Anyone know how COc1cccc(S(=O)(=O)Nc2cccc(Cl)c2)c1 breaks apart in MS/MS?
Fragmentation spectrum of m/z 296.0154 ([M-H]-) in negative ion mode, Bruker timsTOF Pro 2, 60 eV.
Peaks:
strong (>30%): 92.0273 125.0041 126.0120 [C6H5ClN-] 180.0465 216.0219
medium (5-30%): 63.9641 [O2S-] 108.0217 153.0584 153.0620 181.0457 181.0556 188.0277 215.0133 215.0176 [C12H7O2S-] 217.0066
weak (<5%): 105.0220 106.0305 106.0325 200.0390 244.0072 [C12H6NO3S-]
